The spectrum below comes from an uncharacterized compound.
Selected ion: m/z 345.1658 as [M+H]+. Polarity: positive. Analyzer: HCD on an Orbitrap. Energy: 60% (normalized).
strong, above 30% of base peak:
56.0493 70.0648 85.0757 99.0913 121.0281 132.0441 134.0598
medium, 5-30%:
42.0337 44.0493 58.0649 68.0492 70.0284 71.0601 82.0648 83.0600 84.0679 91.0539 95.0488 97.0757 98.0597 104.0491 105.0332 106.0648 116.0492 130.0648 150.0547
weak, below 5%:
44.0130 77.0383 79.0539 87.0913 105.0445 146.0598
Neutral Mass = 344.1597
Fragments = 85.0757 C4H9N2+, 70.0648 C4H8N+, 56.0493 C3H6N+
Formula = C16H20N6O3
Rdbe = 10
Groups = amide; urea; benzene ring; piperazine
Smiles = CCNC(=O)N1CCN(C(=O)Cn2nnc3ccccc3c2=O)CC1
